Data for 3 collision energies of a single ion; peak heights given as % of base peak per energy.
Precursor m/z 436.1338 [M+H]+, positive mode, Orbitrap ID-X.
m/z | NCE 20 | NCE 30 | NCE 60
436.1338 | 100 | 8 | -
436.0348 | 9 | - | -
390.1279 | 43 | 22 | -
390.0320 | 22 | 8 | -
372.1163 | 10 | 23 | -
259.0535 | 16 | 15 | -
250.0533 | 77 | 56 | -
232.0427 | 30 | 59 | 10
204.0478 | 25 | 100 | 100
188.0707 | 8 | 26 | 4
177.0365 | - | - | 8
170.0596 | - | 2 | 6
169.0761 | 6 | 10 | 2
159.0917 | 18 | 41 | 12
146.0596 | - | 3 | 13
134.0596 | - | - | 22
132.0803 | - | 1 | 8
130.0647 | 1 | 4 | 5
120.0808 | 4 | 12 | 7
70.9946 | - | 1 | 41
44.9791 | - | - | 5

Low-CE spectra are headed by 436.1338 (C23H22N3O4S+); high-CE spectra are headed by 204.0478 (C11H10NOS+).
FRAGMENTS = 390.1279 C22H20N3O2S+, 372.1163 C22H18N3OS+, 259.0535 C13H11N2O2S+, 232.0427 C12H10NO2S+, 204.0478 C11H10NOS+, 188.0707 C11H10NO2+, 169.0761 C11H9N2+, 159.0917 C10H11N2+
FORMULA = C23H21N3O4S
SMILES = COc1ccc(-c2nc(CC(=O)NC(Cc3c[nH]c4ccccc34)C(=O)O)cs2)cc1
